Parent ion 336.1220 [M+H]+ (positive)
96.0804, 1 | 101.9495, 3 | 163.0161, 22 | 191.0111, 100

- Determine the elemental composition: C15H17F4NO3
- Substructures: amide; alcohol; methoxy; benzene ring; piperidine; trifluoromethyl; aryl fluoride
- Annotated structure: COCC1(O)CCN(C(=O)c2cc(C(F)(F)F)ccc2F)CC1
- Library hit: 1-[2-fluoro-5-(trifluoromethyl)benzoyl]-4-(methoxymethyl)piperidin-4-ol
- Instrument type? Orbitrap ID-X
- CE: NCE 60%
